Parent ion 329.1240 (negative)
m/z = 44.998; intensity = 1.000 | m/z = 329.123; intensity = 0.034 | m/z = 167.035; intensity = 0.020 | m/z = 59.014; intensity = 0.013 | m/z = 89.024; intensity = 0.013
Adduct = [M+HCOO]-
Formula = C14H20O6
Fragments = 44.998 CHO2-
Class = Organooxygen compounds / Carbohydrates and carbohydrate conjugates
Np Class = Shikimates and Phenylpropanoids > Phenylethanoids (C6-C2)
Smiles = C(Cc1ccccc1)OC1OC(CO)C(O)C(O)C1O
Reported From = Rosa gallica, Rhodiola sachalinensis, Rhodiola rosea and others
Instrument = Orbitrap ID-X
Collision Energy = stepped or merged NCE 15/20/60
